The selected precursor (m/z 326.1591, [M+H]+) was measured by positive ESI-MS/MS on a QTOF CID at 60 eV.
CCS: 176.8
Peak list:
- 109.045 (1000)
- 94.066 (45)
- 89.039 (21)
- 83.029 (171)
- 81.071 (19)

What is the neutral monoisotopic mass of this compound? 325.1512
Possible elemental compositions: C11H24ClN5O4 (+0.4 ppm), C17H24FNO2S (+2.0 ppm), C9H20F5N5O2 (-5.8 ppm), C10H21F2N7OS (+6.7 ppm); 30 CHNOPSFCl formulas within 10 ppm
What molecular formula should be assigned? C17H24FNO2S
Functional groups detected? amide, benzene ring, aryl fluoride
Any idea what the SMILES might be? CC(C(=O)NCC1CCCCC1)S(=O)Cc1ccc(F)cc1
Compound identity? N-(cyclohexylmethyl)-2-[(4-fluorophenyl)methanesulfinyl]propanamide
